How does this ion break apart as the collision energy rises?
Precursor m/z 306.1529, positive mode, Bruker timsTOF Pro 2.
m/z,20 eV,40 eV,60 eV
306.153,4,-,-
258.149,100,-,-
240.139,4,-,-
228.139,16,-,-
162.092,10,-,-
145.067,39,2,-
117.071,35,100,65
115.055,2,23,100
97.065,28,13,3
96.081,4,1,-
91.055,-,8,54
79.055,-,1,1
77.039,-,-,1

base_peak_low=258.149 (C16H20NO2+); base_peak_high=115.055 (C9H7+)
ADDUCT: [M+H]+
FORMULA: C17H23NO2S
SMILES: CSC1(CNC(=O)C2(c3ccccc3)CC2)CCOCC1
NAME: N-{[4-(methylsulfanyl)oxan-4-yl]methyl}-1-phenylcyclopropane-1-carboxamide
